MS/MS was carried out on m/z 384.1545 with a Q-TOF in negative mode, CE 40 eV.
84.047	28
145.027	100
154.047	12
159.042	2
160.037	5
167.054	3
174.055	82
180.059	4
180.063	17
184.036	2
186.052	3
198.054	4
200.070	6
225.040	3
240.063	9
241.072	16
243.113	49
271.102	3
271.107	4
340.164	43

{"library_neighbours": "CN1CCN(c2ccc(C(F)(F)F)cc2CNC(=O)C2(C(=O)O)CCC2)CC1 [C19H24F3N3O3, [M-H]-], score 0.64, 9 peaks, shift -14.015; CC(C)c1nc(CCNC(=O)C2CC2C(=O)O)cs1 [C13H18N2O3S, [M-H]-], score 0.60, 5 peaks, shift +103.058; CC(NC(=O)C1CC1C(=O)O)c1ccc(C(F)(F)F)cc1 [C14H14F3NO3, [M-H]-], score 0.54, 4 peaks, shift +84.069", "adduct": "[M-H]-", "candidate_formulas": "C13H28FN5O3S2 (0.0 ppm), C18H22F3N3O3 (+1.2 ppm), C15H29ClFN3O3S (+4.0 ppm); 87 CHNOPSFCl formulas within 10 ppm", "formula": "C18H22F3N3O3", "precursor_ion": "C18H21F3N3O3-", "name": "1-({[2-(4-methylpiperazin-1-yl)-5-(trifluoromethyl)phenyl]methyl}carbamoyl)cyclopropane-1-carboxylic acid", "smiles": "CN1CCN(c2ccc(C(F)(F)F)cc2CNC(=O)C2(C(=O)O)CC2)CC1"}
